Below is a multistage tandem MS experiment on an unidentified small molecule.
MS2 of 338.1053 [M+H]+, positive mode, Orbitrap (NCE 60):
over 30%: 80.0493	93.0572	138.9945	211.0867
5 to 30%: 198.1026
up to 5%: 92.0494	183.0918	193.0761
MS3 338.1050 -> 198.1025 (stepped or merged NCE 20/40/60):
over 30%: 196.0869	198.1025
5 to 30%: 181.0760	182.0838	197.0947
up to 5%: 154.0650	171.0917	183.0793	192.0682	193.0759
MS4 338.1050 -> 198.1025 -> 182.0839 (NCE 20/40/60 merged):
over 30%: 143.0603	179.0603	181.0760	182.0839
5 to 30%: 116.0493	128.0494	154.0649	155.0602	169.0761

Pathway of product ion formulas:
C19H17ClN3O+ -(C7H5ClO)-> C12H12N3+ -(H2N)-> C12H10N2+
FORMULA: C19H16ClN3O
SMILES: O=C(Nc1cccc(NCc2ccncc2)c1)c1ccccc1Cl
NAME: 2-chloro-N-{3-[(4-pyridinylmethyl)amino]phenyl}benzamide
